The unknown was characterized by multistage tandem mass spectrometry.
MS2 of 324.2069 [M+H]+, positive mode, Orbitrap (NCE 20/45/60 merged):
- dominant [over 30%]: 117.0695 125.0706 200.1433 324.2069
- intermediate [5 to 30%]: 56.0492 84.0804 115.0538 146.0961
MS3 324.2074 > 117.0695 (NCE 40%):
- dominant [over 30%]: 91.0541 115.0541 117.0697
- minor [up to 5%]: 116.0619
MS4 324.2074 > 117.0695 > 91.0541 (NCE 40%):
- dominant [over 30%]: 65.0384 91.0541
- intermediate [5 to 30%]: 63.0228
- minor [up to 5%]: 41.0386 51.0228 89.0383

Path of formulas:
C20H26N3O+ -(C11H17N3O)-> C9H9+ -(C2H2)-> C7H7+
formula	C20H25N3O
smiles	c1ccc2c(c1)CC(N1CCC(Oc3ncc(CC)cn3)CC1)C2
